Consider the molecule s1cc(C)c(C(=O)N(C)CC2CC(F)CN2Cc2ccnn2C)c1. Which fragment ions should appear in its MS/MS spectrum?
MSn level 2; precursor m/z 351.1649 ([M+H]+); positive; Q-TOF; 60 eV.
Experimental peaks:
95.0610 (999), 125.0060 (279, C6H5OS+), 97.0097 (38, C5H5S+)
CCS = 178.2
